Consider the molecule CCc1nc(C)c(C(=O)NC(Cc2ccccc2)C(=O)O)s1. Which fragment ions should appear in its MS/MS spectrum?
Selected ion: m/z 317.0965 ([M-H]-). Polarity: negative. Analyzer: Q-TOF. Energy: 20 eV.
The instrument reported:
M/Z, I, Annotation
70.997, 8, 
91.056, 3, C7H7-
126.038, 54, C6H8NS-
146.061, 20, C9H8NO-
147.048, 7, 
181.044, 4, C8H9N2OS-
182.052, 4, C8H10N2OS-
190.051, 4, C10H8NO3-
273.108, 8, C15H17N2OS-
317.098, 100, C16H17N2O3S-
